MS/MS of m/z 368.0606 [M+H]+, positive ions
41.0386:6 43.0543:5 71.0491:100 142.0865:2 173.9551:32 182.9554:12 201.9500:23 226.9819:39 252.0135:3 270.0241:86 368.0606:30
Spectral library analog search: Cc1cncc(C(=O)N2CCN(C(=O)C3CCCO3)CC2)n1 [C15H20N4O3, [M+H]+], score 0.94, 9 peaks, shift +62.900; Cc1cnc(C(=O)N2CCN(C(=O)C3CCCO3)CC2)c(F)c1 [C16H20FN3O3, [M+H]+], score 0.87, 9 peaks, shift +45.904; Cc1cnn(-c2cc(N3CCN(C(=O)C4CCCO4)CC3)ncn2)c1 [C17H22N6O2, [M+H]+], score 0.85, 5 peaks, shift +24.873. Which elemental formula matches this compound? C15H18BrN3O3. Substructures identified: amide, pyridine, piperazine, aryl bromide. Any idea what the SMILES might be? O=C(c1ccc(Br)cn1)N1CCN(C(=O)C2CCCO2)CC1. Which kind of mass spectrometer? Orbitrap ID-X. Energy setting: stepped or merged NCE 20/30/60.
